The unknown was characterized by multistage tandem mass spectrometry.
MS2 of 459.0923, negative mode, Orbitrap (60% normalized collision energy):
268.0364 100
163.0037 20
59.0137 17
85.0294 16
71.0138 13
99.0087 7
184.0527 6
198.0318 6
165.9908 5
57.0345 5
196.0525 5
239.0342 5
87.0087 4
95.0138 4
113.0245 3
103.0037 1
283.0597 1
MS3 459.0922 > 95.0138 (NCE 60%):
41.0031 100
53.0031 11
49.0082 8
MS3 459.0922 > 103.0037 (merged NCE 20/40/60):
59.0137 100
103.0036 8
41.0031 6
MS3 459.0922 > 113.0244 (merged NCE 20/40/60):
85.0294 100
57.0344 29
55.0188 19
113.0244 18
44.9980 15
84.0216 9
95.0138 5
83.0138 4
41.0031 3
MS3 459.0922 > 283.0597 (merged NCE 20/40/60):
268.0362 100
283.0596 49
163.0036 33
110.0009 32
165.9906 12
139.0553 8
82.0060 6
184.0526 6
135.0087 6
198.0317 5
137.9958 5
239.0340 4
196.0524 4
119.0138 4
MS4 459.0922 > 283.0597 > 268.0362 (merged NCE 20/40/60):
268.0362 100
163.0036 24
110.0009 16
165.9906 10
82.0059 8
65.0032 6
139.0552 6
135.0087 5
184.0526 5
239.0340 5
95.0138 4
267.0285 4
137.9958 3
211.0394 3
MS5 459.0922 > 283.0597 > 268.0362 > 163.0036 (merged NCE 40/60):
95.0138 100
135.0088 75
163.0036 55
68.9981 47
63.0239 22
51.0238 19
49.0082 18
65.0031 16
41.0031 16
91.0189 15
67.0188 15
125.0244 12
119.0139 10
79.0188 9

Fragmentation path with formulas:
C22H19O11- -(C17H16O9)-> C5H3O2-
C22H19O11- -(C19H16O7)-> C3H3O4-
C22H19O11- -(C17H14O8)-> C5H5O3-
C22H19O11- -(C6H8O6)-> C16H11O5- -(CH3)-> C15H8O5-
Adduct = [M-H]-
Formula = C22H20O11
Smiles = COc1c(OC2OC(C(=O)O)C(O)C(O)C2O)cc(O)c2c(=O)cc(-c3ccccc3)oc12
Name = Wogonoside
